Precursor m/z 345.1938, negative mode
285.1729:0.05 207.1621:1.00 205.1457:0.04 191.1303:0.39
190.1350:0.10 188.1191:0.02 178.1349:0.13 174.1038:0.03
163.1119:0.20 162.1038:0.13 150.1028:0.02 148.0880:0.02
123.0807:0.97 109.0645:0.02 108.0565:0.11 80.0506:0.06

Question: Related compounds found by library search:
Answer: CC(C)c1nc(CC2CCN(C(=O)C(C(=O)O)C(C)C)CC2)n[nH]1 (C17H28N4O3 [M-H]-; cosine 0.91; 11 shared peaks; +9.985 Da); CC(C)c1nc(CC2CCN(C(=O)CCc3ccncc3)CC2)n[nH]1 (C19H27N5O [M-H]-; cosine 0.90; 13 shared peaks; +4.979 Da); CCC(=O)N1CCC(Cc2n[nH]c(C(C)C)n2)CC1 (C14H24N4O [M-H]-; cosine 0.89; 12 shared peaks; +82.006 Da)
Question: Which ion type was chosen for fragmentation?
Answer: [M-H]-
Question: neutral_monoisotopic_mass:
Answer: 346.2005
Question: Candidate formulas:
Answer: C13H29F3N4OS (-1.0 ppm), C18H26N4O3 (+1.7 ppm), C16H28F2N4S (+2.3 ppm), C16H31N2O4P (-3.1 ppm), C18H26F4N2 (-6.2 ppm); 28 CHNOPSFCl formulas within 10 ppm
Question: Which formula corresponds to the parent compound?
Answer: C18H26N4O3
Question: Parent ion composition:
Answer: C18H25N4O3-
Question: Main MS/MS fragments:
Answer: 207.1621 C11H19N4-; 191.1303 C10H15N4-; 190.1350 C11H16N3-; 178.1349 C10H16N3-; 163.1119 C11H15O-; 162.1038 C9H12N3-; 108.0565 C5H6N3-; 80.0506 C5H6N-
Question: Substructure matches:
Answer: carboxylic acid; amide; piperidine
Question: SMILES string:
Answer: CC(C)c1nc(CC2CCN(C(=O)C3(C(=O)O)CC=CC3)CC2)n[nH]1
Question: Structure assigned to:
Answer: 1-(4-{[5-(propan-2-yl)-1H-1,2,4-triazol-3-yl]methyl}piperidine-1-carbonyl)cyclopent-3-ene-1-carboxylic acid
Question: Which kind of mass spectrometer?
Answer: Bruker timsTOF Pro 2
Question: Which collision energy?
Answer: 60 eV
Question: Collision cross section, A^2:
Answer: 185.9
